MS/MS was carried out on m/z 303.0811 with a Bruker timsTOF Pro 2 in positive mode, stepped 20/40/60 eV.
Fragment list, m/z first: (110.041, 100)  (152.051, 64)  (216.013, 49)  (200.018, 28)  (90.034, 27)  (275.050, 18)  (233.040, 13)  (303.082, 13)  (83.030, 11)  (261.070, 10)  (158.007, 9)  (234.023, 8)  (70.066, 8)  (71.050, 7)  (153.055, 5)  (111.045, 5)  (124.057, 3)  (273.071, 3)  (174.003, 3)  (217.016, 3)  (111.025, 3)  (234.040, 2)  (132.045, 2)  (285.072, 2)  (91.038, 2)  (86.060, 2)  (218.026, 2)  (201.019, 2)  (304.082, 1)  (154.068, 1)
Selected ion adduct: [M+H]+. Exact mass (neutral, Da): 302.0737. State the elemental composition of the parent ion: C12H16FN2O4S+. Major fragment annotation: 275.050 C10H12FN2O4S+; 261.070 C10H14FN2O3S+; 233.040 C8H10FN2O3S+; 216.013 C8H7FNO3S+; 200.018 C8H7FNO2S+; 152.051 C8H7FNO+; 110.041 C6H5FN+; 90.034 C6H4N+. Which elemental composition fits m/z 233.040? C8H10FN2O3S+. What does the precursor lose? C2H4 (ethylene) to 275.050; C2H2O (ketene) to 261.070. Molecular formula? C12H15FN2O4S. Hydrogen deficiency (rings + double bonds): 6. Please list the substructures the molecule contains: amide; sulfonamide; benzene ring; aryl fluoride. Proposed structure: CC(=O)Nc1cc(S(=O)(=O)NC2CCOC2)ccc1F.
